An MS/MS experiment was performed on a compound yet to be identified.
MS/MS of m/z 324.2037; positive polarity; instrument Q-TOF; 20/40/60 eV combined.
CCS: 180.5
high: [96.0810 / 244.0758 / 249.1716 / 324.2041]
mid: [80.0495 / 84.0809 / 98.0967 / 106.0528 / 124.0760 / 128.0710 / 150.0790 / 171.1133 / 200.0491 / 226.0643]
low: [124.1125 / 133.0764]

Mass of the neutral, [M+H]+ basis: 324.2037 - 1.0073 = 323.1964 Da
Mass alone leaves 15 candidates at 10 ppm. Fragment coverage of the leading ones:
C15H25N5O3 +2.1 ppm, 77%
C9H26N9O2P +5.3 ppm, 72%
C10H23F2N9O -9.1 ppm, 71%
C15H25N5O3 (+2.1 ppm, RDBE 6) gives the best fit to the product ions.
Given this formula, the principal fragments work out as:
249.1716 C13H21N4O+, loss of glycine (C2H5NO2)
128.0710 C6H10NO2+, loss of C9H16N4O
124.0760 C7H10NO+, loss of C8H16N4O2
98.0967 C6H12N+, loss of C9H14N4O3
96.0810 C6H10N+, loss of C9H16N4O3
Bond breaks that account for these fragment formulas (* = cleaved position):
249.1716 *C1(C)CCN(CC(=O)N=c2cc[nH]n2CCC)C1
124.0760 *C(=O)CN1CCC(*)(C)C1
98.0967 *CN1CCC(*)(C)C1
96.0810 *CN1CCC(*)(C)C1
Best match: CCCn1[nH]ccc1=NC(=O)CN1CCC(C)(NCC(=O)O)C1 [C15H25N5O3]
